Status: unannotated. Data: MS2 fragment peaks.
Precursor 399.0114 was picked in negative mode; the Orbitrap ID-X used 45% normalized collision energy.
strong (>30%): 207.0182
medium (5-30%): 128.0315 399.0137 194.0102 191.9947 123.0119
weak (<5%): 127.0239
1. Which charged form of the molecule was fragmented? [M-H]-
2. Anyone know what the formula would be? C16H14F2N2O2S3
3. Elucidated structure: CCc1nc(-c2cc(S(=O)(=O)Nc3ccc(F)cc3F)c(C)s2)cs1
